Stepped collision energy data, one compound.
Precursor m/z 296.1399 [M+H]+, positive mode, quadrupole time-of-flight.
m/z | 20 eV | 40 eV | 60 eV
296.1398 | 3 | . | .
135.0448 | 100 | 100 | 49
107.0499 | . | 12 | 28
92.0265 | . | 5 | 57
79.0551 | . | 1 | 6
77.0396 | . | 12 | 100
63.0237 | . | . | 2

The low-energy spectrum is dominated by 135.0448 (C8H7O2+), the high-energy spectrum by 77.0396 (C6H5+).
Formula	C17H17N3O2
Smiles	n1ccccc1CN(CCC#N)C(=O)c1ccc(OC)cc1
